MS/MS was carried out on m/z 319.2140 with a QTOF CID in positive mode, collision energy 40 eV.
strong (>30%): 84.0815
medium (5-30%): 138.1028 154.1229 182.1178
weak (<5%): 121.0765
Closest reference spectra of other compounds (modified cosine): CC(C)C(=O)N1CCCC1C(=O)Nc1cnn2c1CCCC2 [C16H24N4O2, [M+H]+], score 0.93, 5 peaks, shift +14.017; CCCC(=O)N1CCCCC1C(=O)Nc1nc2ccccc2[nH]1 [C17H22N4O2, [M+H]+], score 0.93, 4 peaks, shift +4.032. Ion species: [M+H]+. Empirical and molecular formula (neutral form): C17H26N4O2. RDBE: 7. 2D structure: CCCC(=O)N1CCCCC1C(=O)Nc1cccc(N(C)C)n1.
